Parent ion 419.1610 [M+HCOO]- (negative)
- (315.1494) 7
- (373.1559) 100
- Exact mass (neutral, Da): 374.1630
- What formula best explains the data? C23H22N2O3
- Major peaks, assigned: 373.1559 C23H21N2O3-; 315.1494 C21H19N2O-
- Double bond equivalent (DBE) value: 14
- Proposed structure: CC(=O)N1CCCc2ccc(NC(=O)COc3ccc4ccccc4c3)cc21
- Instrument: Orbitrap ID-X
- Energy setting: NCE 20
